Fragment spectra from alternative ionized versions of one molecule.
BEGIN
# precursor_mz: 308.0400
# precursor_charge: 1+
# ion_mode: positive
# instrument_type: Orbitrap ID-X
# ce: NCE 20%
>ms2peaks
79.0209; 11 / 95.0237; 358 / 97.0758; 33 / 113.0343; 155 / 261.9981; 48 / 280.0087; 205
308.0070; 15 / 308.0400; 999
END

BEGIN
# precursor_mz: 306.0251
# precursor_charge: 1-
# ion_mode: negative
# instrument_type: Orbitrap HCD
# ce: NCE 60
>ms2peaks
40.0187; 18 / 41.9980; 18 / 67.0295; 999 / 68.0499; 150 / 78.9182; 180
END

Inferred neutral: 307.0327 from 308.0400 as [M+H]+, 307.0324 from 306.0251 as [M-H]-
formula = C13H14BrN3O
fragments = from the [M-H]- precursor, 67.0295 C3H3N2-
smiles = CCn1nccc1C(=O)Nc1ccc(Br)c(C)c1
